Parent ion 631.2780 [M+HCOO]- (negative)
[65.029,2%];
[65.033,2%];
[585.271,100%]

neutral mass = 586.2805
formula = C34H34N8O2
precursor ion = C35H35N8O4-
fragments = 585.271 C34H33N8O2-
class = Anilides
groups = amide; tertiary amine; aniline nitrogen; benzene ring; pyridine; pyrimidine
name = PDGFRalpha kinase inhibitor 1
smiles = Cc1ccc(NC(=O)c2ccc(CN(CCN(C)C)C(=O)c3cccnc3)cc2)cc1Nc1nccc(-c2cccnc2)n1
instrument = Orbitrap ID-X
collision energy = NCE 20%
